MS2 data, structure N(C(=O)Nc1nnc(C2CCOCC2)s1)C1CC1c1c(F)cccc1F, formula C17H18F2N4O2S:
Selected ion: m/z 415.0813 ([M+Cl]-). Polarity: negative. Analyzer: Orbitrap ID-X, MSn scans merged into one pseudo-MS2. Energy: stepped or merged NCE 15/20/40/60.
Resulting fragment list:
41.0142 6
41.9981 6
57.9752 29
72.9861 33
148.0563 2
184.0540 72
379.1031 100
